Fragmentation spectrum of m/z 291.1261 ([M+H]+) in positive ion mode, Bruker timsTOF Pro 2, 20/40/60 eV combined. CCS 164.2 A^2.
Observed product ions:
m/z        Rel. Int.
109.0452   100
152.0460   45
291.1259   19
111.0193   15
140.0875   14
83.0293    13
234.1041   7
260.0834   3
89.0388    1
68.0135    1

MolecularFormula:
C14H15FN4O2
Present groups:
methoxy, urea, benzene ring, pyrimidine, aryl fluoride
Structure, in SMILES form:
COc1cc(NC(=O)N(C)Cc2cccc(F)c2)ncn1
Can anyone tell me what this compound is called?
1-[(3-fluorophenyl)methyl]-3-(6-methoxypyrimidin-4-yl)-1-methylurea
